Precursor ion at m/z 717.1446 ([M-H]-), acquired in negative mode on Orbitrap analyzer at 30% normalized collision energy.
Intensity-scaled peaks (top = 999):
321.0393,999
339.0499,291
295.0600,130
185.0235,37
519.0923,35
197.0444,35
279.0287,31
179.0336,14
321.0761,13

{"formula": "C36H30O16", "class": "Stilbenes", "smiles": "O=C(C=Cc1ccc(O)c(O)c1C(=Cc1ccc(O)c(O)c1)C(=O)OC(Cc1ccc(O)c(O)c1)C(=O)O)OC(Cc1ccc(O)c(O)c1)C(=O)O", "name": "Salvianolic acid E"}
